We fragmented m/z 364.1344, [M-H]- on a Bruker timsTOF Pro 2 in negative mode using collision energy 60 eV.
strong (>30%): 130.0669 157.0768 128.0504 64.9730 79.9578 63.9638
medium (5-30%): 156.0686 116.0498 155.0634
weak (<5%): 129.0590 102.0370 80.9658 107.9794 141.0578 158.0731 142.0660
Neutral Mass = 365.1409
Precursor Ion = C17H22N3O4S-
Formula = C17H23N3O4S
Rdbe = 8
Smiles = CC1CCN(S(=O)(=O)NC(Cc2c[nH]c3ccccc23)C(=O)O)CC1
